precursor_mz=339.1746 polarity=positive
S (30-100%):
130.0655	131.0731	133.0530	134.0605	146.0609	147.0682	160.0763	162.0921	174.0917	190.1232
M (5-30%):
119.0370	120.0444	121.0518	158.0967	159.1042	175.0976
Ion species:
[M+H]+
Provide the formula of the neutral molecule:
C17H26N2O3S
Give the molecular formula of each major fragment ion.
174.0917 C11H12NO+; 160.0763 C10H10NO+; 147.0682 C9H9NO+
Structure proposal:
COc1ccccc1N1CCCC(NC2CCCS(=O)(=O)C2)C1
Instrument:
Bruker timsTOF Pro 2
Energy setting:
60 eV
Collision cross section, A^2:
175.1
